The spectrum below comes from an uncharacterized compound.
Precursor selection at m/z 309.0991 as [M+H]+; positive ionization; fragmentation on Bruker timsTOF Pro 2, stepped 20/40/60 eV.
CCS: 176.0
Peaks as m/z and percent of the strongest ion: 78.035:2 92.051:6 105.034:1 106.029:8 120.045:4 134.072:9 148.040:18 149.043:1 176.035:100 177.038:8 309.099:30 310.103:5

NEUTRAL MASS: 308.0909
PRECURSOR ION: C16H13N4O3+
FRAGMENTS: 176.035 C9H6NO3+, 148.040 C8H6NO2+, 134.072 C7H8N3+, 120.045 C7H6NO+, 106.029 C6H4NO+, 92.051 C6H6N+
FORMULA: C16H12N4O3
RDBE: 13
GROUPS: amide; lactam; benzene ring; imidazole
SMILES: O=C1COc2cc(C(=O)Nc3nc4ccccc4[nH]3)ccc2N1
